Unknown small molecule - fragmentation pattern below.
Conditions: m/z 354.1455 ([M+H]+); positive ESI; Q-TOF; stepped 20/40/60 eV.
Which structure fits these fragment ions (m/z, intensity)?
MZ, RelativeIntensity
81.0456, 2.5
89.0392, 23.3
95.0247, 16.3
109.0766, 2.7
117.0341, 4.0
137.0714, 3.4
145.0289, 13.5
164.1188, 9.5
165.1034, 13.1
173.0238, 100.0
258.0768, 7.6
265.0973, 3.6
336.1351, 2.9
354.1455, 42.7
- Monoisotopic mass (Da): 353.1376
- Parent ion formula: C19H20N3O4+
- Which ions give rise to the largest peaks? 173.0238 C10H5O3+, 165.1034 C9H13N2O+, 164.1188 C9H14N3+, 145.0289 C9H5O2+, 95.0247 C4H3N2O+
- m/z 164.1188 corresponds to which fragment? C9H14N3+
- Name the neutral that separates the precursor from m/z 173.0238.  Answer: C9H15N3O
- Which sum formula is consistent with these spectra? C19H19N3O4
- RDB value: 12
- What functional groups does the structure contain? amide, benzene ring, pyrazole
- Name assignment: N-[(2S,3S)-2-(1-ethyl-1H-pyrazol-5-yl)oxolan-3-yl]-1-oxo-1H-isochromene-4-carboxamide
- What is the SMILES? CCn1nccc1C1OCCC1NC(=O)c1coc(=O)c2ccccc12
